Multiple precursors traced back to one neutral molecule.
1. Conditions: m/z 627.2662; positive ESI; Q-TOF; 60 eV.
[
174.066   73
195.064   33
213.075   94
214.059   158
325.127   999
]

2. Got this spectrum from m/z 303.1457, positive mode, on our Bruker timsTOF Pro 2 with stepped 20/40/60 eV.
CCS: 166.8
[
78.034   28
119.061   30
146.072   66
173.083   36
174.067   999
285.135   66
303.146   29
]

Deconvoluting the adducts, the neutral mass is 302.1385 from 627.2662 as [2M+Na]+; 302.1384 from 303.1457 as [M+H]+.
Proposed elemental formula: C15H18N4O3
Interpreted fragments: from the [2M+Na]+ precursor, 325.127 C15H18N4NaO3+; 195.064 C9H8N4Na+; 174.066 C9H8N3O+
SMILES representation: O=C(O)C1CCCC1NC(=O)c1cnn2c(C)cc(C)nc12
